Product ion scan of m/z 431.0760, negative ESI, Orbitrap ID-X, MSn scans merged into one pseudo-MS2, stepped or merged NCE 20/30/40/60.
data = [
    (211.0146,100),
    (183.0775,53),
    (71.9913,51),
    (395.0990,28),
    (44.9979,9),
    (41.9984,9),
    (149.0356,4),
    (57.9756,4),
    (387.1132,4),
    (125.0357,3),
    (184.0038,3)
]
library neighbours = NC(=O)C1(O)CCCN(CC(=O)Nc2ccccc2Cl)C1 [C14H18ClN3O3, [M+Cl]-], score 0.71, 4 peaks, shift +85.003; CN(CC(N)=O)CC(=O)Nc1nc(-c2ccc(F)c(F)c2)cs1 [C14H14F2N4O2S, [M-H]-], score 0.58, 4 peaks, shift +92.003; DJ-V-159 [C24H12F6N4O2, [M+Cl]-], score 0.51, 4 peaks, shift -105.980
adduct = [M+Cl]-
formula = C17H18F2N4O3S
precursor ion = C17H18ClF2N4O3S-
fragments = 395.0990 C17H17F2N4O3S-; 211.0146 C9H5F2N2S-; 183.0775 C8H11N2O3-; 149.0356 C7H5N2O2-; 125.0357 C5H5N2O2-; 41.9984 CNO-
neutral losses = ClH (hydrogen chloride) to 395.0990
smiles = COC1CC(C(N)=O)N(CC(=O)Nc2nc(-c3ccc(F)c(F)c3)cs2)C1
